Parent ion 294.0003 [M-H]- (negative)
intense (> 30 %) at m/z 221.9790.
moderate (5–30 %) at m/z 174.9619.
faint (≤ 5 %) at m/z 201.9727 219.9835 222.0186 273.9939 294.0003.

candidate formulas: C11H4ClF2N5O (+1.1 ppm), C7H9ClF3NO6 (+1.8 ppm), C10H11ClFNO4S (-1.9 ppm), C11H3F6NO2 (+2.6 ppm), C9F3N7O2 (+3.5 ppm); 29 CHNOPSFCl formulas within 5 ppm
formula: C10H11ClFNO4S
fragments: 174.9619 C6H4ClO2S-
groups: carboxylic acid; sulfonamide; benzene ring; aryl fluoride; aryl chloride
smiles: CN(CCC(=O)O)S(=O)(=O)c1ccc(Cl)cc1F
instrument: Orbitrap ID-X
collision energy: NCE 20
